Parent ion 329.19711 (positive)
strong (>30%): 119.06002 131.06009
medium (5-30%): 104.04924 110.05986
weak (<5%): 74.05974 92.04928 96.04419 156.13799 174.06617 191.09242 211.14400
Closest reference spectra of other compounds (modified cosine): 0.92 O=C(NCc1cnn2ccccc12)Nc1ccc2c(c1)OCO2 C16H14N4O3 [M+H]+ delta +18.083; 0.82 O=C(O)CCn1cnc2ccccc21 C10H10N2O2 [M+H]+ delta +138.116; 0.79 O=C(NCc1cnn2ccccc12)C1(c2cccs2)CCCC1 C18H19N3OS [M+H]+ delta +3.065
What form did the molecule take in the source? [M+H]+
What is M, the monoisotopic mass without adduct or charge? 328.1899
Formulas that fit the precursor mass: C18H24N4O2 (-0.3 ppm), C13H27F3N4S (-3.1 ppm), C15H25FN4O3 (-3.8 ppm), C11H21FN10O (+4.4 ppm); 16 CHNOPSFCl formulas within 5 ppm
Which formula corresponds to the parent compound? C18H24N4O2
Main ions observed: 191.09242 C9H11N4O+, 131.06009 C8H7N2+, 119.06002 C7H7N2+, 110.05986 C6H8NO+
Hydrogen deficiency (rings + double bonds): 9
In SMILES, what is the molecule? O=C(NCc1cnn2ccccc12)NC1CCOC2(CCCC2)C1
Instrument: Orbitrap ID-X
CE: stepped or merged NCE 15/20/60
